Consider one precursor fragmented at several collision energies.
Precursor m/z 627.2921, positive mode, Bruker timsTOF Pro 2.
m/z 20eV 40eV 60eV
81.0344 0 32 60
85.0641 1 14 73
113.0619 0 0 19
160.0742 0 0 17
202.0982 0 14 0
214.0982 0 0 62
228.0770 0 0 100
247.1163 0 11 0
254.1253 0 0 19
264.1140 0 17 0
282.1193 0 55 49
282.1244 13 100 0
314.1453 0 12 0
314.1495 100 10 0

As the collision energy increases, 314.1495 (C17H20N3O3+) gives way to 228.0770 (C12H10N3O2+) as the dominant ion.
ADDUCT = [2M+H]+
FRAGMENTS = 314.1495 C17H20N3O3+, 282.1244 C16H16N3O2+, 264.1140 C16H14N3O+, 228.0770 C12H10N3O2+, 214.0982 C12H12N3O+, 202.0982 C11H12N3O+, 160.0742 C10H10NO+, 85.0641 C5H9O+
FORMULA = C17H19N3O3
SMILES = COC(c1nc(-c2cccc(N3CCCC3=O)c2)no1)C1CC1
